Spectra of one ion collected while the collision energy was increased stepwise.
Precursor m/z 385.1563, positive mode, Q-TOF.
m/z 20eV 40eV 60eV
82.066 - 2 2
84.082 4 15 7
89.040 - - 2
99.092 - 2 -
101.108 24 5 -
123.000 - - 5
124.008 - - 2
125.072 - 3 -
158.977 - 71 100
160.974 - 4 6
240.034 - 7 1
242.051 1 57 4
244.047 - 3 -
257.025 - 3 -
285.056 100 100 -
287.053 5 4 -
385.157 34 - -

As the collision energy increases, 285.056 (C13H15Cl2N2O+) gives way to 158.977 (C7H5Cl2+) as the dominant ion.
1. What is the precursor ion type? [M+H]+
2. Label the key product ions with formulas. 285.056 C13H15Cl2N2O+, 242.051 C12H14Cl2N+, 158.977 C7H5Cl2+, 101.108 C5H13N2+, 84.082 C5H10N+
3. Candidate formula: C18H26Cl2N4O
4. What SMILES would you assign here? C(c1cc(Cl)cc(Cl)c1)N1CCC(NC(=O)N2CCCC(N)C2)CC1
